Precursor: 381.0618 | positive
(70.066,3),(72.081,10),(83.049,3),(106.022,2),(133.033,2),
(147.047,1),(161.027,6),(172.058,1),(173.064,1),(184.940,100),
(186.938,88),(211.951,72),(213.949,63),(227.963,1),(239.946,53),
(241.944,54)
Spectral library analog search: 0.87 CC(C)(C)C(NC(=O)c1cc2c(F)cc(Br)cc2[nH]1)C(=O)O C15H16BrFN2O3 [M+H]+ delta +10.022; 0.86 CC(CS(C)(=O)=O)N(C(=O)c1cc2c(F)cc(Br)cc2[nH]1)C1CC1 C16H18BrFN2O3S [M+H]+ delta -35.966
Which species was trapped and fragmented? [M+H]+
Molecular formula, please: C17H18BrFN2O2
Identify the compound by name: 6-bromo-N-cyclopropyl-4-fluoro-N-[(oxolan-3-yl)methyl]-1H-indole-2-carboxamide
Putative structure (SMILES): O=C(c1cc2c(F)cc(Br)cc2[nH]1)N(CC1CCOC1)C1CC1
Which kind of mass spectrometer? Bruker timsTOF Pro 2
Which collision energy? 60 eV
Collision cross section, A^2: 179.5
